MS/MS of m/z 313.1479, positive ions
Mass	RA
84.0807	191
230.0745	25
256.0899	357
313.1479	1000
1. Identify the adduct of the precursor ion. [M+H]+
2. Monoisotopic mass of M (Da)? 312.1409
3. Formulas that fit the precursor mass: C17H20N4S (-0.8 ppm), C15H22FN2O2P (+1.1 ppm), C14H27ClFO2P (-4.8 ppm); 16 CHNOPSFCl formulas within 5 ppm
4. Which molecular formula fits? C17H20N4S
5. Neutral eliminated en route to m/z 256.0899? C3H7N
6. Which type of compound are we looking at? Organoheterocyclic compounds > Benzodiazepines
7. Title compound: olanzapine
8. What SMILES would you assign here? Cc1cc2c(s1)Nc1ccccc1N=C2N1CCN(C)CC1
9. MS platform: Orbitrap ID-X
10. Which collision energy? NCE 20
